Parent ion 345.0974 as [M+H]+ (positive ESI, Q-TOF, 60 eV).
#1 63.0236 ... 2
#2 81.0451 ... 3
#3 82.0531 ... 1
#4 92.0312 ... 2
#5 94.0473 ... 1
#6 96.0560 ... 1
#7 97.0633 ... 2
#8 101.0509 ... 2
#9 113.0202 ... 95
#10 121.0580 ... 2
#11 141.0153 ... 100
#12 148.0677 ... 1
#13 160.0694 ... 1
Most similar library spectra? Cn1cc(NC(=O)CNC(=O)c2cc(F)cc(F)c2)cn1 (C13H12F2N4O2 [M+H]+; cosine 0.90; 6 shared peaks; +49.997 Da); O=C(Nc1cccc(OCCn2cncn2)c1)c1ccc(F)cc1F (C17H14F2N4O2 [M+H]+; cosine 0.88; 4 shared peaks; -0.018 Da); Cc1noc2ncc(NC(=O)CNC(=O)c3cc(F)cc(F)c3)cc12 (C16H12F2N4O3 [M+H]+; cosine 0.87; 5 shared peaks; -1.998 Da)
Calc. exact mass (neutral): 344.0896
Formula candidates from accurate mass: C14H12F4N4O2 (+1.4 ppm), C16H18F2O4S (+2.1 ppm), C11H21FN2O5S2 (+7.4 ppm); 101 CHNOPSFCl formulas within 10 ppm
Composition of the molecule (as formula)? C14H12F4N4O2
Assign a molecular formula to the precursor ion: C14H13F4N4O2+
Fragment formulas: 113.0202 C6H3F2+
How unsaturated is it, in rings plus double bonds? 9
Structure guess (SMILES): O=C(CNC(=O)c1ccc(F)c(F)c1)Nc1cnn(CC(F)F)c1
